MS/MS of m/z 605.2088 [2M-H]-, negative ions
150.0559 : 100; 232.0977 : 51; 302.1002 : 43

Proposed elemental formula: C14H16F3NO3. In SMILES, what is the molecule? COc1ccc(C(=O)N2CCC(O)(C(F)(F)F)CC2)cc1. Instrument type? Bruker timsTOF Pro 2. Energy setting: 20/40/60 eV combined. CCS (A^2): 245.4.
